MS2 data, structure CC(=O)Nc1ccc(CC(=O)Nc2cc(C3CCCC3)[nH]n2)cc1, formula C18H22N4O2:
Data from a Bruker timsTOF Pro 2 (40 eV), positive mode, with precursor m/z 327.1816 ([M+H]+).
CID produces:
mz,intensity
84.056,27
106.066,100
107.049,3
148.076,24
152.119,67
